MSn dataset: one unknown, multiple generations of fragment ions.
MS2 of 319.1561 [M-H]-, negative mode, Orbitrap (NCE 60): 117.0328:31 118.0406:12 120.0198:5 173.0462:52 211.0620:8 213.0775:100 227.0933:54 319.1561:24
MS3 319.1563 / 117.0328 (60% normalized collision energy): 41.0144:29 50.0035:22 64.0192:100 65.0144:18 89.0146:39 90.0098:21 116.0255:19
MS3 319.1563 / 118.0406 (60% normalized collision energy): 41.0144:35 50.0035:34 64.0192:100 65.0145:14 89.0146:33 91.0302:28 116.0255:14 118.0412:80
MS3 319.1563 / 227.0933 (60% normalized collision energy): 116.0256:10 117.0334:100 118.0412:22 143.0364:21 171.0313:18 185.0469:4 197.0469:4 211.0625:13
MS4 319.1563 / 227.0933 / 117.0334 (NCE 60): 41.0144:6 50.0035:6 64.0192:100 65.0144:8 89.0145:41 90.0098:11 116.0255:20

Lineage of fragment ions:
C19H19N4O-, minus C13H16NO gives C6H3N3-
C19H19N4O-, minus C13H15NO gives C6H4N3-
C19H19N4O-, minus C7H8 gives C12H11N4O-, minus C6H8NO gives C6H3N3-
Question: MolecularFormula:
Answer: C19H20N4O
Question: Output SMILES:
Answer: CC1CN(C(=O)c2cnc3nc[nH]c3c2)CCC1c1ccccc1
